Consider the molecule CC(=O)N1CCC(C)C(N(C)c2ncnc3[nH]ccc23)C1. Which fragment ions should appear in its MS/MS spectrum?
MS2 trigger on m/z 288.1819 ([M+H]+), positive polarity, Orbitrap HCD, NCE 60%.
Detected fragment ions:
mz,intensity,formula
288.1823,11,C15H22N5O+
229.1450,3,C13H17N4+
201.1137,2,C11H13N4+
174.0901,4,C9H10N4+
173.0822,58,C9H9N4+
159.0665,5,C8H7N4+
149.0821,39,C7H9N4+
140.1070,6,C8H14NO+
98.0963,100,C6H12N+
81.0698,7,C6H9+
79.0541,2,C6H7+
72.0443,3,C3H6NO+
70.0650,3,C4H8N+
69.0698,7,C5H9+
60.0443,2,C2H6NO+
56.0494,15,C3H6N+
